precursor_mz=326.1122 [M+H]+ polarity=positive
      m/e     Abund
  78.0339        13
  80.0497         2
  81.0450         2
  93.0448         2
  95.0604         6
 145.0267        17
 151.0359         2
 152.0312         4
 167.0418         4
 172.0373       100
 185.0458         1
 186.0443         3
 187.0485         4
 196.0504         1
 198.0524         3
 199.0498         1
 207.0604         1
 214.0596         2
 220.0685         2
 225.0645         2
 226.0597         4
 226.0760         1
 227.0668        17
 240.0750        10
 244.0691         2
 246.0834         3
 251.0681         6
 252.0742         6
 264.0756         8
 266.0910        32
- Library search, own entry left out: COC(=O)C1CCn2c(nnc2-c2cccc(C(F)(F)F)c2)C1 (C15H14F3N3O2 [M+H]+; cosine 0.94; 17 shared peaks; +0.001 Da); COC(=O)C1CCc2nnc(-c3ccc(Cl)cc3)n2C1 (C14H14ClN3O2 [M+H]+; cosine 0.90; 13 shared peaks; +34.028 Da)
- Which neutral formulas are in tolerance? C15H14F3N3O2 (+3.4 ppm), C7H18F3N5O4S (+5.4 ppm), C12H21ClFN3O2S (+6.8 ppm), C10H17F2N5O3S (+8.9 ppm); 57 CHNOPSFCl formulas within 10 ppm
- Neutral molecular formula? C15H14F3N3O2
- Calculated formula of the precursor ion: C15H15F3N3O2+
- Fragment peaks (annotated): 266.0910 C13H11F3N3+; 252.0742 C12H9F3N3+; 240.0750 C11H9F3N3+; 226.0597 C10H7F3N3+; 145.0267 C7H4F3+
- Which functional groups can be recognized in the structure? ester; methoxy; benzene ring; trifluoromethyl
- Structure, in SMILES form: COC(=O)C1CCc2nnc(-c3cccc(C(F)(F)F)c3)n2C1
- Which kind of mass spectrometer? Bruker timsTOF Pro 2
- Energy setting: 60 eV
